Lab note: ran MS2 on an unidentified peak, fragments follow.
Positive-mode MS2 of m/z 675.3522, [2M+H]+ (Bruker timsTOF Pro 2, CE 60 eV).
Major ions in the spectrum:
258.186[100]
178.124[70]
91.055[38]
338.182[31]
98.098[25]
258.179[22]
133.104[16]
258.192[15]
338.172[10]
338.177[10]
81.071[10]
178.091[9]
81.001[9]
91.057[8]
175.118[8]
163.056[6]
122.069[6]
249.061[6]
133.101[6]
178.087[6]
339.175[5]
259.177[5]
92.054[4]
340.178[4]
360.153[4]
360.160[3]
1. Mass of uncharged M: 337.1712
2. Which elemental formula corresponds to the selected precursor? C36H55N2O6S2+
3. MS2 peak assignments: 338.177 C18H28NO3S+, 258.186 C17H24NO+, 178.124 C11H16NO+, 178.091 C7H16NO2S+, 98.098 C6H12N+, 91.055 C7H7+, 81.071 C6H9+, 81.001 CH5O2S+
4. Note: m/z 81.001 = CH5O2S+
5. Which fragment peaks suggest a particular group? 91.055 = benzyl/tropylium
6. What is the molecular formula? C18H27NO3S
7. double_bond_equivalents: 6
8. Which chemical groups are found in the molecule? amide; sulfone; benzene ring
9. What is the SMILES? CCCC(C(=O)NC1CCCC(S(C)(=O)=O)C1)c1ccccc1
